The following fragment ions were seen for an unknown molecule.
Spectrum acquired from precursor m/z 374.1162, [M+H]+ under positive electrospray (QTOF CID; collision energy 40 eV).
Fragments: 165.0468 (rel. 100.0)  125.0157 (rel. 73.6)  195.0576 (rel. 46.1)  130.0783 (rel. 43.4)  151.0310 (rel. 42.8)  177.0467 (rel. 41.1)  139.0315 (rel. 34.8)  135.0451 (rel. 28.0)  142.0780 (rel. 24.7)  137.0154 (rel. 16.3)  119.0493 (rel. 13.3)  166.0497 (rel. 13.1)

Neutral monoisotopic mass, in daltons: 373.1081
Annotate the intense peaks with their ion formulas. 195.0576 C11H12ClO+, 165.0468 C10H10Cl+, 125.0157 C7H6Cl+
What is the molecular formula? C20H20ClNO4
DBE: 11
What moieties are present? carboxylic acid; amide; benzene ring; aryl chloride
Suggested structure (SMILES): O=C(O)c1cccc(CNC(=O)C2(c3cccc(Cl)c3)CCOCC2)c1
Give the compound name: 3-({[4-(3-chlorophenyl)oxan-4-yl]formamido}methyl)benzoic acid
